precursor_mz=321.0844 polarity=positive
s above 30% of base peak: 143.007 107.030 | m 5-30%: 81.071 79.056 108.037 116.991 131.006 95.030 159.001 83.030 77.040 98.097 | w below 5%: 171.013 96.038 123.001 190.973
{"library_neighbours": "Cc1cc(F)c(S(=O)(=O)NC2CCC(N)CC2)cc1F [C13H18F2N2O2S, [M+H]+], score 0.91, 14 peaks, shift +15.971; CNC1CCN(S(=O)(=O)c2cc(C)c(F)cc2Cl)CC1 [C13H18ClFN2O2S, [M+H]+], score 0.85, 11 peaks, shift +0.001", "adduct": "[M+H]+", "formula": "C13H18ClFN2O2S", "rdbe": "5", "smiles": "O=S(=O)(NC1CCCCC1N)c1cc(C)c(F)cc1Cl", "instrument": "Bruker timsTOF Pro 2", "collision_energy": "60 eV", "ccs": "171.8"}
